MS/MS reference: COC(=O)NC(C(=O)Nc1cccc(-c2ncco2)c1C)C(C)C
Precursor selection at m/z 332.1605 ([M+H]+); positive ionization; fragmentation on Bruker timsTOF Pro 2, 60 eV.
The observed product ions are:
mz = { 70.066,71.073,86.097,98.061,106.066,120.081,130.065,132.069,145.076,146.084,160.064,175.087 };
I = { 202,265,199,411,257,607,271,824,257,402,713,1000 };
Collision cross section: 172.2
